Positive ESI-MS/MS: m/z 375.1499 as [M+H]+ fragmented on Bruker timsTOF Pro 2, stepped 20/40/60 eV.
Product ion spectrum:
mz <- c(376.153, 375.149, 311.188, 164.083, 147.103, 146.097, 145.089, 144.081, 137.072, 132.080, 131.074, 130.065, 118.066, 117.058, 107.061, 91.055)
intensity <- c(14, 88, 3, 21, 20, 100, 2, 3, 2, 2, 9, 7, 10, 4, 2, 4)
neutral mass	374.1413
formula	C18H22N4O3S
rdbe	10
smiles	CN1CCCc2ccc(S(=O)(=O)N3CCc4c(ncn(C)c4=O)C3)cc21
